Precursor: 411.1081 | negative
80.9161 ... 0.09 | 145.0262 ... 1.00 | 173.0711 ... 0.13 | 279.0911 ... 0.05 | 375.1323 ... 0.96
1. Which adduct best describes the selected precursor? [M+Cl]-
2. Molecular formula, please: C20H19F3N2O2
3. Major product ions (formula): 375.1323 C20H18F3N2O2-, 173.0711 C10H9N2O-, 145.0262 C7H4F3-
4. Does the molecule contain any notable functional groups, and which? amide, benzene ring, trifluoromethyl
5. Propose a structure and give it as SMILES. CCC(=O)N1CCCc2ccc(NC(=O)c3ccccc3C(F)(F)F)cc21
6. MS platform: Orbitrap ID-X
7. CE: merged NCE 15/20/60
